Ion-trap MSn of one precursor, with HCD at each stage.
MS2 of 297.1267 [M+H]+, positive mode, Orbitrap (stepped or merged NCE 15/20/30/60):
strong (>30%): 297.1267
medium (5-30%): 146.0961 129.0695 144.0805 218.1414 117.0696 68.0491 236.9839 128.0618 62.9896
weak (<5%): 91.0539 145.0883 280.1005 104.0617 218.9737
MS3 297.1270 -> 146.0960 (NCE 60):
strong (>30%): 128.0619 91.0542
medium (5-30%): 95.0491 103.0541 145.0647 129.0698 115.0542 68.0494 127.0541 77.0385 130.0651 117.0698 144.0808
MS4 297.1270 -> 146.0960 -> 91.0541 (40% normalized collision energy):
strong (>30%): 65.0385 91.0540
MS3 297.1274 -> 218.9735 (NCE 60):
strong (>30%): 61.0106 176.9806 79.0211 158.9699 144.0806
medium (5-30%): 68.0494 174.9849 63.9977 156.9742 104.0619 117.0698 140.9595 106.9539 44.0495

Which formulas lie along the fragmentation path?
C14H21N2O3S+ -(C4H9NO3S)-> C10H12N+ -(C3H5N)-> C7H7+
1. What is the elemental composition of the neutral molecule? C14H20N2O3S
2. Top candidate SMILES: CC(C(=O)N1CC(N)C(c2ccccc2)C1)S(C)(=O)=O
